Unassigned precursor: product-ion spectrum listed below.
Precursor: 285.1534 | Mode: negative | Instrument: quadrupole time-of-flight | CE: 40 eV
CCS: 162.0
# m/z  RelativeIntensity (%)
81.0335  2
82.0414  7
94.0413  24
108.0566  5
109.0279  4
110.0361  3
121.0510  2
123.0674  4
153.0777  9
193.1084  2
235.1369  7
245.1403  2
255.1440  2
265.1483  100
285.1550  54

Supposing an [M-H]- ion, M works out to 285.1534 + 1.0073 = 286.1607 Da.
13 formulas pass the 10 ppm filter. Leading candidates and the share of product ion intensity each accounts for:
C13H20F2N4O +0.6 ppm, 99%
C16H19FN4 +4.5 ppm, 88%
C11H25F2N2O2P -5.2 ppm, 68%
C12H24F2O5 +5.2 ppm, 72%
C13H23FN4S -7.2 ppm, 88%
Note: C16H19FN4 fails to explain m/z 153.0777, but C13H20F2N4O accounts for it as C6H9N4O-.
Fragments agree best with C13H20F2N4O, which has 5 rings plus double bonds and a +0.6 ppm error.
Assigned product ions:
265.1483 C13H18FN4O-, loss of hydrogen fluoride (FH)
235.1369 C12H16FN4-, loss of CH3FO
153.0777 C6H9N4O-, loss of C7H10F2
94.0413 C4H4N3-, loss of C9H15F2NO
82.0414 C3H4N3-, loss of C10H15F2NO
Substructures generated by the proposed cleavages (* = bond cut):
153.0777 *N1CCOCC1c1nc[nH]n1
94.0413 *CC(*)c1nc[nH]n1
82.0414 *C(*)c1nc[nH]n1
The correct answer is 4-[(4,4-difluorocyclohexyl)methyl]-3-(1H-1,2,4-triazol-3-yl)morpholine, C13H20F2N4O, SMILES FC1(F)CCC(CN2CCOCC2c2nc[nH]n2)CC1.
